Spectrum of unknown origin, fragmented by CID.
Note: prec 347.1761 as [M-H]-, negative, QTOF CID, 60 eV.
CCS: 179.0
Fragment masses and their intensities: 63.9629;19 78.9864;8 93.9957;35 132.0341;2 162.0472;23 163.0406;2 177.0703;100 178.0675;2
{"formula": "C14H28N4O4S", "smiles": "CC(CN1CCOCC1)NC(=O)N1CCCC(NS(C)(=O)=O)C1"}
